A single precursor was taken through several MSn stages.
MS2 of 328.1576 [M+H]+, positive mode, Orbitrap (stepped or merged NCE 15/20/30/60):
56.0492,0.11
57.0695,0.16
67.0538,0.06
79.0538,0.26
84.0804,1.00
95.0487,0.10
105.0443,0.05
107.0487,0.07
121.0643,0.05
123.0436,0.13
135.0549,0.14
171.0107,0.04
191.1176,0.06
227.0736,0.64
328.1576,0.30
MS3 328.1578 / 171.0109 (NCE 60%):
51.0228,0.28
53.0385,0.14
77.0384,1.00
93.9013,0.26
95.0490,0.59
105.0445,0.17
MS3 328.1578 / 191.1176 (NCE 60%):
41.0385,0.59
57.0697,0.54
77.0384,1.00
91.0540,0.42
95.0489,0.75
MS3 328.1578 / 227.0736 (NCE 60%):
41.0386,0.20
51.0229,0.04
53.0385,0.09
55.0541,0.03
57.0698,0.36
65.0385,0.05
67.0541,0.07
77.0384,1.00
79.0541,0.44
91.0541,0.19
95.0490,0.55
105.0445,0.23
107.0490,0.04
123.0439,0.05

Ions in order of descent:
C16H26NO4S+, minus C9H19NO gives C7H7O3S+
C16H26NO4S+, minus C5H11NO gives C11H15O3S+
1. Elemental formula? C16H25NO4S
2. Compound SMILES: CCCCOc1ccc(S(=O)(=O)NCC2CCCO2)cc1C
